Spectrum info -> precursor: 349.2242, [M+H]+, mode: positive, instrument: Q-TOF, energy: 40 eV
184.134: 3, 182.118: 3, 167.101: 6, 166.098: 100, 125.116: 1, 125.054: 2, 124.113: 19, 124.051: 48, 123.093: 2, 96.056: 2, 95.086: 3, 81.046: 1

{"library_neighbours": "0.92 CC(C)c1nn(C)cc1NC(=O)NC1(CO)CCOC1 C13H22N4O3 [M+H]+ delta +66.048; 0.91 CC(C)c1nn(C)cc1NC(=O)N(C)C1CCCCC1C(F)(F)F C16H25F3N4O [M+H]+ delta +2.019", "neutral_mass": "348.2161", "candidate_formulas": "C15H29FN4O4 (-1.0 ppm), C18H28N4O3 (+2.2 ppm), C18H28F4N2 (-5.6 ppm), C16H27F3N4O (+9.3 ppm); 22 CHNOPSFCl formulas within 10 ppm", "formula": "C18H28N4O3", "fragments": "166.098 C8H12N3O+; 124.113 C8H14N+; 124.051 C5H6N3O+", "smiles": "C(=O)(OC)C12CCCCC1CN(C(=O)Nc1cn(C)nc1C(C)C)C2"}
